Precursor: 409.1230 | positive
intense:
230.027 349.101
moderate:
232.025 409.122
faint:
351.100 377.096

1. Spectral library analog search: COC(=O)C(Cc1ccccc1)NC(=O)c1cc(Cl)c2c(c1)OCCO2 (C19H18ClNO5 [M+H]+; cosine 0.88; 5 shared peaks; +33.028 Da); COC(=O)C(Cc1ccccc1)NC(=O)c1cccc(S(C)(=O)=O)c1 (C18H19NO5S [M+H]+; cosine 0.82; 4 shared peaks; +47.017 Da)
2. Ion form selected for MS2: [M+H]+
3. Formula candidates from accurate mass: C15H24ClF3O7 (-1.3 ppm), C22H20N2O4S (+3.3 ppm), C14H19F3N6O3S (-8.4 ppm), C14H27ClF2N2O3S2 (+9.2 ppm); 207 CHNOPSFCl formulas within 10 ppm
4. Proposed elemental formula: C22H20N2O4S
5. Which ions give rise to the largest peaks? 377.096 C21H17N2O3S+; 349.101 C20H17N2O2S+; 230.027 C12H8NO2S+
6. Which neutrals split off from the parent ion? CH4O (methanol) to 377.096
7. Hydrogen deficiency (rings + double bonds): 14
8. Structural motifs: ester, amide, methoxy, benzene ring, thiophene
9. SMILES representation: c1ccc(C(=O)Nc2cccc(C(=O)NC(Cc3ccccc3)C(=O)OC)c2)s1
10. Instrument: Bruker timsTOF Pro 2
11. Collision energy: 20 eV
12. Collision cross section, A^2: 195.3
